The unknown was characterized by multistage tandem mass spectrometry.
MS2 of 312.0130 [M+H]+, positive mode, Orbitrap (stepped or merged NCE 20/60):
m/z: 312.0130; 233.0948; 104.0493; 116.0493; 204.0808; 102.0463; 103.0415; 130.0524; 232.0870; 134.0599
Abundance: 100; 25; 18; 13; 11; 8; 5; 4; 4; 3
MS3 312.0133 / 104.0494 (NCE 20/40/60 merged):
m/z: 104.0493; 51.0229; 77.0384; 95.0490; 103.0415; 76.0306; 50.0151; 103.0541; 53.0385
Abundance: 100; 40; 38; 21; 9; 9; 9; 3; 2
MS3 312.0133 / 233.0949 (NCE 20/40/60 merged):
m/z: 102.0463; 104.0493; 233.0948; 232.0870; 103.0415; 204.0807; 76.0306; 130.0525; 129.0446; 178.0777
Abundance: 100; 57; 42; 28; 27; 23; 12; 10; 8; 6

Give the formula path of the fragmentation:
C15H11BrN3+, minus Br gives C15H11N3+
- Give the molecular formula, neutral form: C15H10BrN3
- Enter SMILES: Brc1ccc(-c2nc3n(n2)Cc2ccccc2-3)cc1
